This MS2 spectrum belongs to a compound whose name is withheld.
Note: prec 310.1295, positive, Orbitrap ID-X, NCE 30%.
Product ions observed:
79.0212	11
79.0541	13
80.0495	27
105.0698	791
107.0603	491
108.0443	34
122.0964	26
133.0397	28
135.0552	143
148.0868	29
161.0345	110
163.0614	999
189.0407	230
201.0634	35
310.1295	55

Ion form [M+H]+; neutral M computed as 310.1295 - 1.0073 = 309.1222.
16 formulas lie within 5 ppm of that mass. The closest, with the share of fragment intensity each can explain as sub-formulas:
C16H15N5O2 -1.1 ppm, 98%
C11H16ClN9 +1.6 ppm, 81%
C13H16FN5O3 -4.8 ppm, 98%
Rather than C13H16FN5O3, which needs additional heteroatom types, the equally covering C16H15N5O2 is selected (-1.1 ppm, RDBE 12).
Product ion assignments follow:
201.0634 C9H7N5O+, loss of C7H9O
189.0407 C8H5N4O2+, loss of C8H11N
163.0614 C7H7N4O+, loss of C9H9NO
105.0698 C8H9+, loss of C8H7N5O2
For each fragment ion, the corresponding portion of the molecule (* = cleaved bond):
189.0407 *C(=O)Nc1ccc2[nH]nnc(=O)c2c1
163.0614 *Nc1ccc2[nH]nnc(=O)c2c1
105.0698 *CCc1ccccc1
The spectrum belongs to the C16H15N5O2 compound c12cc(NC(=O)NCCc3ccccc3)ccc1[nH]nnc2=O.
